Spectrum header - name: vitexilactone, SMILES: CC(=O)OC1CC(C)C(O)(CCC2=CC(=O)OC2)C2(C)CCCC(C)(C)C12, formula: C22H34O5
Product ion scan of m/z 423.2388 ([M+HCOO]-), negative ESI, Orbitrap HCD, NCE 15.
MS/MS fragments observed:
- 44.9976	100% CHO2-
- 59.0133	36% C2H3O2-
- 317.2102	5% C20H29O3-
- 377.2312	9% C22H33O5-
- 423.2370	14%
